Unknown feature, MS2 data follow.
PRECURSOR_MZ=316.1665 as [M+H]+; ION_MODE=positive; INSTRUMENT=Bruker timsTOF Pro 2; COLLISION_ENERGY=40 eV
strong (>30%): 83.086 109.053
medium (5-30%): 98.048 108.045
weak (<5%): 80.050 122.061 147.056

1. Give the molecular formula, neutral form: C17H21N3O3
2. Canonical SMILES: Cc1nnc(COc2ccc(NC(=O)C3CCCCC3)cc2)o1
